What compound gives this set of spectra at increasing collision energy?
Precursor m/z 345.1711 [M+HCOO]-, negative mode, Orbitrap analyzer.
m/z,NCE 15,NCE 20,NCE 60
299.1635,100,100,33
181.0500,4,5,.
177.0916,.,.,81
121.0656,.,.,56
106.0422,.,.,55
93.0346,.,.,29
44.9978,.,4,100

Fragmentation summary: 177.0916 C11H13O2-; 121.0656 C8H9O-; 106.0422 C7H6O-; 93.0346 C6H5O-. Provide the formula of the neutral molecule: C19H24O3. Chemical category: Linear diarylheptanoids. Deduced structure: Oc1ccc(CCCCC(O)CCc2ccc(O)cc2)cc1. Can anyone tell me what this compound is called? (+)-Centrolobol.
